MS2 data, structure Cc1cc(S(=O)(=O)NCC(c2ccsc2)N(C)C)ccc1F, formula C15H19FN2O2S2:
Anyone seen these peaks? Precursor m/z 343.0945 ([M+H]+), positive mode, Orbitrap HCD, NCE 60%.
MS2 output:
125.0290	999	C6H7NS+
137.0507	949
109.0445	718	C7H6F+
80.0491	311
127.0550	271
46.0650	259	C2H8N+
124.0212	246	C6H6NS+
97.0103	130	C5H5S+
173.0065	104	C7H6FO2S+
83.0288	50
98.0181	30	C5H6S+
